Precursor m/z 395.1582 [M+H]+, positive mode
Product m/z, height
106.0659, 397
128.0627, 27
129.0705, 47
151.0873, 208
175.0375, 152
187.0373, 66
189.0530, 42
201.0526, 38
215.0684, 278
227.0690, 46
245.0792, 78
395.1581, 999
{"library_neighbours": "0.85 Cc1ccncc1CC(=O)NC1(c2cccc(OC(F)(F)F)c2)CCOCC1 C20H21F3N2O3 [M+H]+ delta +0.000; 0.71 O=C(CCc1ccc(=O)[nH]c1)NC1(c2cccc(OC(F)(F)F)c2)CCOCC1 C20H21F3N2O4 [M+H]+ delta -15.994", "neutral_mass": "394.1504", "candidate_formulas": "C20H21F3N2O3 (+1.3 ppm), C15H30ClF3N2S2 (+4.6 ppm), C12H23FN8O4S (-9.6 ppm); 136 CHNOPSFCl formulas within 10 ppm", "formula": "C20H21F3N2O3", "fragments": "245.0792 C12H12F3O2+, 215.0684 C11H10F3O+, 175.0375 C8H6F3O+", "smiles": "O=C(CCc1ccncc1)NC1(c2cccc(OC(F)(F)F)c2)CCOCC1", "instrument": "Bruker timsTOF Pro 2", "collision_energy": "20/40/60 eV combined", "ccs": "185.1"}
